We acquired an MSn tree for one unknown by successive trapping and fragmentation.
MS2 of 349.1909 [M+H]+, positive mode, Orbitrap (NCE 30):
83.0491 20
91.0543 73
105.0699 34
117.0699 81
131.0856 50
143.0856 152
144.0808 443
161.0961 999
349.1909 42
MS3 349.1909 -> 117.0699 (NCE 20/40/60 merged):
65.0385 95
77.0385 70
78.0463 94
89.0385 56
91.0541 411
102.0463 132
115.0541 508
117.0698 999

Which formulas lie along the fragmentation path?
C22H25N2O2+ -(C13H16N2O2)-> C9H9+
{"formula": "C22H24N2O2", "class": "Organoheterocyclic compounds > Indoles and derivatives > Indoles", "smiles": "O=C(NCCc1c[nH]c2ccccc12)C1(c2ccccc2)CCOCC1"}
